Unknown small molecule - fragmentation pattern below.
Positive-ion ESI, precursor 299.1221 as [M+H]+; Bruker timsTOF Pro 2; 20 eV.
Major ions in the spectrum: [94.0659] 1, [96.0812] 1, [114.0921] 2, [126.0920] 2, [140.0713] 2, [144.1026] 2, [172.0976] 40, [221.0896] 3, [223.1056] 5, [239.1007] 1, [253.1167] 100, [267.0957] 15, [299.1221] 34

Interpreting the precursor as [M+H]+ gives M = 299.1221 - 1.0073, i.e. 298.1148 Da.
formula_candidates=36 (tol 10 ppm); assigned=C11H17F3N2O4; error=+2.6 ppm; rdbe=3
Main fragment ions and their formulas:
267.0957 C10H14F3N2O3+, loss of methanol (CH4O)
253.1167 C10H16F3N2O2+, loss of formic acid (or H2O + CO) (CH2O2)
223.1056 C9H14F3N2O+, loss of C2H4O3
172.0976 C8H14NO3+, loss of C3H4F3NO
The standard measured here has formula C11H17F3N2O4 and structure COCC1(C(=O)O)CCCN1CC(=O)NCC(F)(F)F.
